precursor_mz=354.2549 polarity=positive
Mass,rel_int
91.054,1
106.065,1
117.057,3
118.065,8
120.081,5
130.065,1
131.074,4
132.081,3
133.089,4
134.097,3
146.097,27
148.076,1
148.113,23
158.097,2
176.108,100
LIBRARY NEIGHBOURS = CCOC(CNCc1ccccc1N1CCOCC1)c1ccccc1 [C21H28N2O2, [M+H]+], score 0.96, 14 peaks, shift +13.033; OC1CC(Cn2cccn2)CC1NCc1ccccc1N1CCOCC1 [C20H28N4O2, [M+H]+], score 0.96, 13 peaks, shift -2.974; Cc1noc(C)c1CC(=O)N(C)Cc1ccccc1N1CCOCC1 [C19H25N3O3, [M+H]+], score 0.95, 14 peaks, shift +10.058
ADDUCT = [M+H]+
NEUTRAL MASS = 353.2467
CANDIDATE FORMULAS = C22H31N3O (+2.6 ppm), C12H32FN9S (-2.6 ppm), C15H28FN9 (+6.9 ppm); 17 CHNOPSFCl formulas within 10 ppm
FORMULA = C22H31N3O
FRAGMENTS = 176.108 C11H14NO+, 148.113 C10H14N+, 146.097 C10H12N+, 120.081 C8H10N+, 118.065 C8H8N+
SMILES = c1(NC(CNCc2ccccc2N2CCOCC2)C(C)C)ccccc1
INSTRUMENT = Bruker timsTOF Pro 2
COLLISION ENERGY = 40 eV
CCS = 187.7
